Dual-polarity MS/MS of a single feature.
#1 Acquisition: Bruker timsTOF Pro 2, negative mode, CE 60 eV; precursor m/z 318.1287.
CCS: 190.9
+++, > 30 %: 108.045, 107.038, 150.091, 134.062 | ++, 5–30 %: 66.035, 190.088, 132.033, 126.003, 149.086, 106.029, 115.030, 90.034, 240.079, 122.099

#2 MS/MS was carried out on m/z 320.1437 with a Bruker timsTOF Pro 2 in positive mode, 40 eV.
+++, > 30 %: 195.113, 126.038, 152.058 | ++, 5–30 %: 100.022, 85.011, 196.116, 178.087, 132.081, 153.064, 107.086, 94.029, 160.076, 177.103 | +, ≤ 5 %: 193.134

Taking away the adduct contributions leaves 319.1360 from 318.1287 as [M-H]-, 319.1364 from 320.1437 as [M+H]+.
Predicted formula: C16H21N3O2S
Major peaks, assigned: from the [M-H]- precursor, 150.091 C9H12NO-; 134.062 C8H8NO-; 108.045 C6H6NO-; 107.038 C6H5NO-; 66.035 C4H4N-
Which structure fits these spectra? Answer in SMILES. Cc1ncc(C(C)NC(=O)c2cc(O)nc(CC(C)C)c2)s1
What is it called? 2-hydroxy-N-[1-(2-methyl-1,3-thiazol-5-yl)ethyl]-6-(2-methylpropyl)pyridine-4-carboxamide
